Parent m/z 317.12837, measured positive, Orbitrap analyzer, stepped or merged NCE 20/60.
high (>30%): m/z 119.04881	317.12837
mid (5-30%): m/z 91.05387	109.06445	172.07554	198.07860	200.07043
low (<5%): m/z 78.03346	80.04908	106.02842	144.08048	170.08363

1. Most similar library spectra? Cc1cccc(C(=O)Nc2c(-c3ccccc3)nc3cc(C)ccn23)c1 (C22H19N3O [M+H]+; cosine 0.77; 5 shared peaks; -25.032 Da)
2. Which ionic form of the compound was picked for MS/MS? [M+H]+
3. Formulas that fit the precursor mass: C20H16N2O2 (-0.3 ppm), C13H21F4O2P (-1.4 ppm), C11H22ClFN2O5 (+3.1 ppm), C15H16F4N2O (+3.9 ppm), C13H13FN8O (+4.6 ppm); 27 CHNOPSFCl formulas within 5 ppm
4. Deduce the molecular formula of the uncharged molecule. C20H16N2O2
5. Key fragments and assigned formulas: 198.07860 C12H10N2O+; 119.04881 C8H7O+; 106.02842 C6H4NO+; 91.05387 C7H7+; 80.04908 C5H6N+
6. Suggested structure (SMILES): N(C(=O)c1cccc(C)c1)c1ccc(C(=O)c2ccncc2)cc1
